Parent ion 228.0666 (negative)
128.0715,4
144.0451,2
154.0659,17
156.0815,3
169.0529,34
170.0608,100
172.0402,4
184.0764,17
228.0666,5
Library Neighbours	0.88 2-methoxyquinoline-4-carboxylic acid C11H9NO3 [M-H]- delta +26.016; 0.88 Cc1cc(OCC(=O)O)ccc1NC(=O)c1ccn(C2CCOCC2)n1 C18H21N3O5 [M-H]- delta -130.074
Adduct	[M-H]-
Candidate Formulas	C13H11NO3 (-0.1 ppm), C11H13F2NS (+0.9 ppm), C6H17ClN3O2P (-3.6 ppm), C7H17Cl2N3O (-4.3 ppm); 9 CHNOPSFCl formulas within 5 ppm
Formula	C13H11NO3
Fragments	184.0764 C12H10NO-; 170.0608 C11H8NO-; 169.0529 C11H7NO-; 154.0659 C11H8N-
Smiles	COc1ccc(-c2cncc(C(=O)O)c2)cc1
Instrument	Orbitrap ID-X
Collision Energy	30% (normalized)
